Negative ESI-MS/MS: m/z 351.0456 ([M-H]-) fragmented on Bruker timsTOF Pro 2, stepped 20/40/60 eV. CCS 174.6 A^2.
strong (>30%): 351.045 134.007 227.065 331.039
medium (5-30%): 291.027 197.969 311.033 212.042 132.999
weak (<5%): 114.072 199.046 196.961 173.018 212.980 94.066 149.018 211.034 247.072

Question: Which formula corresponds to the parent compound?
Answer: C13H15F3N2O2S2
Question: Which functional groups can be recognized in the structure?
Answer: sulfonamide; pyridine; thiophene; trifluoromethyl
Question: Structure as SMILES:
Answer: CCC(CNS(=O)(=O)c1cnc2ccsc2c1)CC(F)(F)F
